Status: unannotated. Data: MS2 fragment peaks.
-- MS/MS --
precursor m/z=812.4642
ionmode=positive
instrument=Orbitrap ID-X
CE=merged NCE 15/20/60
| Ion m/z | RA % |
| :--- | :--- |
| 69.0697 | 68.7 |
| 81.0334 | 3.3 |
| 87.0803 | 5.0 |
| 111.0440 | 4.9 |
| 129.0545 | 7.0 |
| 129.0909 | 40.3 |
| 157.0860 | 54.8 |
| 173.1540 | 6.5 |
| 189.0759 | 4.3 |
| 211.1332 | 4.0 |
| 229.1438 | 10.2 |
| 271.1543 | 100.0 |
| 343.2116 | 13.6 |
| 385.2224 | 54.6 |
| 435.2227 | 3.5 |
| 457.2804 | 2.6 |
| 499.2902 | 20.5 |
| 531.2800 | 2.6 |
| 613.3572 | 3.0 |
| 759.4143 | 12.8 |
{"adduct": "[M+NH4]+", "formula": "C38H66O17", "groups": "ester, alcohol", "smiles": "CCC(C)C(OC(=O)C(OC(=O)C(OC(=O)C(OC(C)=O)C(C)CC)C(C)CC)C(C)CC)C(=O)OC(C(=O)OCC(O)C(O)C(O)C(O)CO)C(C)CC"}
